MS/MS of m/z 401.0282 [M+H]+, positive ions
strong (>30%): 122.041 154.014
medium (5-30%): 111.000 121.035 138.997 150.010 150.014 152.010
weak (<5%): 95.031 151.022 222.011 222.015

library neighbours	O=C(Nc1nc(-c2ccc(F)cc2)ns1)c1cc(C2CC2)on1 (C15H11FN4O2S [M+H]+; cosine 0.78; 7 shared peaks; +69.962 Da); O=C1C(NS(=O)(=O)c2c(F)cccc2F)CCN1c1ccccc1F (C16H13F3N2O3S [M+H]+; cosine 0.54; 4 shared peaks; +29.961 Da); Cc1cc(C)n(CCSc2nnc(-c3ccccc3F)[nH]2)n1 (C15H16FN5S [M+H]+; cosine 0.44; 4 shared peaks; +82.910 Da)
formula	C18H10ClFN4O2S
groups	amide, benzene ring, aryl fluoride, aryl chloride
smiles	O=C(Nc1nc(-c2ccc(F)cc2)ns1)c1cc(-c2ccccc2Cl)on1
instrument	Bruker timsTOF Pro 2
collision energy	60 eV
ccs	193.9
